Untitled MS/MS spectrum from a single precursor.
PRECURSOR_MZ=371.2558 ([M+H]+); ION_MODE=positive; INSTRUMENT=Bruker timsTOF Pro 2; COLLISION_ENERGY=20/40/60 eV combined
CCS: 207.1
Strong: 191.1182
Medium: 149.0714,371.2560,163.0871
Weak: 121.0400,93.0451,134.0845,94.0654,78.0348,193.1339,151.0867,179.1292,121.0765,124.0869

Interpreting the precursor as [M+H]+ gives M = 371.2558 - 1.0073, i.e. 370.2485 Da.
Formula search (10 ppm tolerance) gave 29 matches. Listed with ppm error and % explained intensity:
C20H30N6O +1.1 ppm, 100%
C17H31FN6O2 -2.0 ppm, 100%
C18H35N4O2P -3.3 ppm, 100%
Equal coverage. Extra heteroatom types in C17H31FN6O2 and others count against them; C20H30N6O stands (+1.1 ppm, RDBE 9).
Fragment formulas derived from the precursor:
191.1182 C11H15N2O+, loss of C9H16N4
163.0871 C9H11N2O+, loss of C11H20N4
149.0714 C8H9N2O+, loss of C12H22N4
Substructures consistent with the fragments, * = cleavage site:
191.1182 *C(=O)c1ccc(N(CC)CCC)nc1
149.0714 *C(=O)c1ccc(N(*)CC)nc1
Confirmed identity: N-ethyl-5-[4-(5-ethyl-1H-1,2,4-triazol-3-yl)piperidine-1-carbonyl]-N-propylpyridin-2-amine, C20H30N6O, CCCN(CC)c1ccc(C(=O)N2CCC(c3n[nH]c(CC)n3)CC2)cn1
